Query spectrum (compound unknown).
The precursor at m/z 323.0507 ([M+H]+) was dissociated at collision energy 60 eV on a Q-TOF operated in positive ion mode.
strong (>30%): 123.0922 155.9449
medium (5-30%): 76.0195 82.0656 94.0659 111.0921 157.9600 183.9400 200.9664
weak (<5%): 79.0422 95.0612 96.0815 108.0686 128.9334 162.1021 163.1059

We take [M+H]+, so the intact neutral weighs 323.0507 - 1.0073 = 322.0434 Da.
The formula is C13H15BrN4O (+1.6 ppm, RDBE 8).
How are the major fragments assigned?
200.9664 C6H6BrN2O+, loss of C7H10N2
183.9400 C6H3BrNO+, loss of C7H13N3
157.9600 C5H5BrN+, loss of C8H11N3O
155.9449 C5H3BrN+, loss of C8H13N3O
123.0922 C7H11N2+, loss of C6H5BrN2O
111.0921 C6H11N2+, loss of C7H5BrN2O
94.0659 C6H8N+, loss of C7H8BrN3O
76.0195 C5H2N+, loss of C8H14BrN3O
Q: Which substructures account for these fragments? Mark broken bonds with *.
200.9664 *NC(=O)c1cncc(Br)c1
183.9400 *C(=O)c1cncc(Br)c1
157.9600 *c1cncc(Br)c1
155.9449 *c1cncc(Br)c1
The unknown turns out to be 5-bromo-N-[(1,3,5-trimethyl-1H-pyrazol-4-yl)methyl]pyridine-3-carboxamide; its formula is C13H15BrN4O and its SMILES is Cc1nn(C)c(C)c1CNC(=O)c1cncc(Br)c1.
